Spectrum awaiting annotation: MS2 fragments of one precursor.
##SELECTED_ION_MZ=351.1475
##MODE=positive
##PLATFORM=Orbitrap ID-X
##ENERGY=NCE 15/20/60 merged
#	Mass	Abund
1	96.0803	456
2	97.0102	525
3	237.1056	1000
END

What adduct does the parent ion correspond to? [M+H]+
Which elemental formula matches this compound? C16H22N4O3S
Identify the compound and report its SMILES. COCc1noc(C2CCCCN2CC(=O)NCc2cccs2)n1
